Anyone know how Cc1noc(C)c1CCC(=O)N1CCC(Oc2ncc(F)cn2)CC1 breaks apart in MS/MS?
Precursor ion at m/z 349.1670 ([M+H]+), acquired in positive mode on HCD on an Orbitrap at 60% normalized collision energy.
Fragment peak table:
strong (>30%): 84.080 110.060
medium (5-30%): 55.054 56.049 67.054 68.049 115.030 152.071
